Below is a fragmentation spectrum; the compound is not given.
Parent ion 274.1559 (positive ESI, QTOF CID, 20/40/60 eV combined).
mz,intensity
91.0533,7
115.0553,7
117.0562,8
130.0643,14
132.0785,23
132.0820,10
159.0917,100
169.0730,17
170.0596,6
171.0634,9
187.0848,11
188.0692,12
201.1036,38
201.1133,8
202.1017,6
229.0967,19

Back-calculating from [M+H]+, 274.1559 - 1.0073 yields a neutral mass of 273.1486 Da.
Formula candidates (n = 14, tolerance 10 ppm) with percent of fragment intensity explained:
C13H24NO3P -2.8 ppm, 70%
C15H19N3O2 +3.3 ppm, 81%
C14H24ClNO2 -3.4 ppm, 54%
C8H16FN9O +8.9 ppm, 81%
Rather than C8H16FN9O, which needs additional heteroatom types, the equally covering C15H19N3O2 is selected (+3.3 ppm, RDBE 8).
Fragment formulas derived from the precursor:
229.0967 C13H13N2O2+, loss of dimethylamine or ethylamine (C2H7N)
201.1036 C12H13N2O+, loss of C3H7NO
187.0848 C11H11N2O+, loss of C4H9NO
170.0596 C11H8NO+, loss of C4H12N2O
159.0917 C10H11N2+, loss of C5H9NO2; tryptophan immonium
132.0820 C9H10N+, loss of C6H10N2O2
130.0643 C9H8N+, loss of C6H12N2O2; indolylmethyl (quinolinium)
117.0562 C8H7N+, loss of C7H13N2O2
115.0553 C9H7+, loss of C6H13N3O2
Substructures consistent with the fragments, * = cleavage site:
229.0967 *C(=O)C(Cc1c[nH]c2ccccc12)NC(C)=O
201.1036 *C(Cc1c[nH]c2ccccc12)NC(C)=O
170.0596 *C(=O)C(*)Cc1c[nH]c2ccccc12
159.0917 *NC(*)Cc1c[nH]c2ccccc12
Our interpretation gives (2S)-2-acetamido-3-(1H-indol-3-yl)-N,N-dimethylpropanamide (C15H19N3O2): O=C(C(Cc1c[nH]c2ccccc12)NC(C)=O)N(C)C
